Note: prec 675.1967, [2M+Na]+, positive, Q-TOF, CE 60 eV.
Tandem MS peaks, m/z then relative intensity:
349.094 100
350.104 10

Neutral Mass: 326.1033
Formula: C15H19ClN2O4
